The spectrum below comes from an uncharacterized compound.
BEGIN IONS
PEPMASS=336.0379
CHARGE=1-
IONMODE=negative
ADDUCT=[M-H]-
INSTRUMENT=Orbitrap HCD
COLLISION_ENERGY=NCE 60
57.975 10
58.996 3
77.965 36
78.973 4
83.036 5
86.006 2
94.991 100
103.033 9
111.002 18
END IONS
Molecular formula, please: C8H15N7O2S3. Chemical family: Azoles / Thiazoles. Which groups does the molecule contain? sulfonamide; guanidine; thioether; thiazole. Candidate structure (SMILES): NC(N)=Nc1nc(CSCCC(N)=NS(N)(=O)=O)cs1. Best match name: famotidine.
